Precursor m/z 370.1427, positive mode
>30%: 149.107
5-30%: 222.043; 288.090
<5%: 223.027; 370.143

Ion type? [M+H]+. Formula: C19H20ClN5O. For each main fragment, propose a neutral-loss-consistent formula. 288.090 C15H15ClN3O+; 222.043 C10H9ClN3O+; 149.107 C9H13N2+. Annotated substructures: amide, benzene ring, piperidine, imidazole, pyrazole, aryl chloride. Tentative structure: Cn1cc(C2CCCCN2C(=O)c2cn(-c3cccc(Cl)c3)cn2)cn1. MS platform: Orbitrap ID-X. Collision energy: NCE 15.
